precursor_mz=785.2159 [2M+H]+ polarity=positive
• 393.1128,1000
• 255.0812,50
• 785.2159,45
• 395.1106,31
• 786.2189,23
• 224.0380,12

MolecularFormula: C18H20N2O6S. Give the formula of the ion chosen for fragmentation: C36H41N4O12S2+. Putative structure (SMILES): Cc1oc(CN(C)C(=O)c2ccc(N3CCCS3(=O)=O)cc2)cc1C(=O)O. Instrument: Bruker timsTOF Pro 2. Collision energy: 20 eV. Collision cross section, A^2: 263.0.
